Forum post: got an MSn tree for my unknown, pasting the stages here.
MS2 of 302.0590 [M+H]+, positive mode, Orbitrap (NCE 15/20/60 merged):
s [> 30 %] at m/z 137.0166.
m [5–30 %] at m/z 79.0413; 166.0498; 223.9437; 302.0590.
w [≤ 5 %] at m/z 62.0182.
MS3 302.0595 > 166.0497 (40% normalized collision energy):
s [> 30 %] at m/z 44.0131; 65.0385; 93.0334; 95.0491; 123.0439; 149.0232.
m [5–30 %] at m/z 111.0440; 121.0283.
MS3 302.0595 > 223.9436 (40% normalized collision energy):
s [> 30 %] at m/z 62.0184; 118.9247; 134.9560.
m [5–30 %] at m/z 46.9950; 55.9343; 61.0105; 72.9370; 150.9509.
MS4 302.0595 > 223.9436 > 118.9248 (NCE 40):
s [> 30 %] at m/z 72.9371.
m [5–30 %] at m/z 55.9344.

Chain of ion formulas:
C14H12N3O3S+ -(C6H4N2S)-> C8H8NO3+
formula: C14H11N3O3S
smiles: c1ccncc1NC(=S)NC(=O)c1ccc2c(c1)OCO2
